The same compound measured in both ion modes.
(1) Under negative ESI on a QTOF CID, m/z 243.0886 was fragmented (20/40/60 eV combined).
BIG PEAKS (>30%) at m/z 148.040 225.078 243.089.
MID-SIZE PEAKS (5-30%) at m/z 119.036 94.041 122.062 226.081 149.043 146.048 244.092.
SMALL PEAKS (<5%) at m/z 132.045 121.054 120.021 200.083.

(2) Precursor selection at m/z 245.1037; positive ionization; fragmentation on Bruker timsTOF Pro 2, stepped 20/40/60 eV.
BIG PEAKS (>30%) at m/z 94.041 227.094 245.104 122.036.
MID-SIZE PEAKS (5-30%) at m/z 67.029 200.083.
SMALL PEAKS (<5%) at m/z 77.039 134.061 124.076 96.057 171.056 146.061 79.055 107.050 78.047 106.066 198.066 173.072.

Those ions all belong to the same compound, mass 244.0959 from 243.0886 as [M-H]-; 244.0964 from 245.1037 as [M+H]+.
FORMULA: C12H12N4O2
FRAGMENTS: from the [M-H]- precursor, 225.078 C12H9N4O-, 148.040 C8H6NO2-, 122.062 C7H8NO-, 119.036 C5H3N4-, 94.041 C4H4N3-
SMILES: Cc1ccc(NC(=O)c2nccnc2N)c(O)c1
